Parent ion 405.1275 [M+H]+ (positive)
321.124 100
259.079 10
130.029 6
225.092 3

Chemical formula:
C23H20N2O3S
Canonical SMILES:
c1(OC)cc2c(cc1OC)CCN(C(=O)c1ccc(C#N)cc1)C2c1cccs1
Which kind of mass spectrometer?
Bruker timsTOF Pro 2
Which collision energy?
20 eV
Collision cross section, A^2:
201.5
